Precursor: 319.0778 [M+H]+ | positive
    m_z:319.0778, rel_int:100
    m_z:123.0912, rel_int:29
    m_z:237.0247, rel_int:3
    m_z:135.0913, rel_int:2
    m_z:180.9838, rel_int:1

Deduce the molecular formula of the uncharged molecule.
C15H15ClN4S
Major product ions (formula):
123.0912 C7H11N2+
Predicted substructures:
benzene ring, imidazole, thiazole, aryl chloride
Annotation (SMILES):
Cc1nccn1CC1CN(c2nc3ccc(Cl)cc3s2)C1
MS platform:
Orbitrap ID-X
Which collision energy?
NCE 20
